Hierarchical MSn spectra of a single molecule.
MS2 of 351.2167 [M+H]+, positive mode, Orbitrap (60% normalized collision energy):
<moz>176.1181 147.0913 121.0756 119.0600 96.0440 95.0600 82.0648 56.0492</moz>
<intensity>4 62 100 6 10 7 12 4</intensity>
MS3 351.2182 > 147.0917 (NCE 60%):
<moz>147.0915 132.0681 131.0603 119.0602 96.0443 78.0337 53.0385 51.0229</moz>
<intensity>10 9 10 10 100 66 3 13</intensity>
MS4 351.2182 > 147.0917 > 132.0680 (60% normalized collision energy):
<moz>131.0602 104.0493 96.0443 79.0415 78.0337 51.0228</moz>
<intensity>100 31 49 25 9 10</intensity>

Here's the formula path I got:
C21H27N4O+ -(C12H16N2O)-> C9H11N2+ -(CH3)-> C8H8N2+
Question: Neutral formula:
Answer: C21H26N4O
Question: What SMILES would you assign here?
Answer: C1CN(CC(=O)N2CC(Cc3ccccc3)C2)CCN1c1ccccn1
